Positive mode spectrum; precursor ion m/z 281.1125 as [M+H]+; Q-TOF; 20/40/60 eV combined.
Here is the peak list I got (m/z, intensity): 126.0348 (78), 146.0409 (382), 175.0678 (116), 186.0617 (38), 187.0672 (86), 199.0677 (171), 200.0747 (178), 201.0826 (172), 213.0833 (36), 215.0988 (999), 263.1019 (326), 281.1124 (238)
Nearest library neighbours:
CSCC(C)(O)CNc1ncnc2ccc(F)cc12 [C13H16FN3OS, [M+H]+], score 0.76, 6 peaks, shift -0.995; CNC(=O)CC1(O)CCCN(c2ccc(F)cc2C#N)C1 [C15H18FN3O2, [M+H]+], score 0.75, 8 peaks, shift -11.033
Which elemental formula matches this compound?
C14H17FN2OS
What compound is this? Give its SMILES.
CSCC(C)(O)CNc1ccc2ccc(F)cc2n1
Chemical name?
1-[(7-fluoroquinolin-2-yl)amino]-2-methyl-3-(methylsulfanyl)propan-2-ol
